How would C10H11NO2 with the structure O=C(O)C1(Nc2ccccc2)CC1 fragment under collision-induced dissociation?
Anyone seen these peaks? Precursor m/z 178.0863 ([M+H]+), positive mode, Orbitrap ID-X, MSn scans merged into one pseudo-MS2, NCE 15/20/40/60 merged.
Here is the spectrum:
51.0229,7  77.0384,8  86.0034,9  89.0384,18  90.0463,11
91.0540,3  95.0490,13  105.0697,5  106.9999,6  115.0542,9
117.0572,33  130.0650,25  131.0728,12  132.0806,100  160.0756,7
178.0864,9
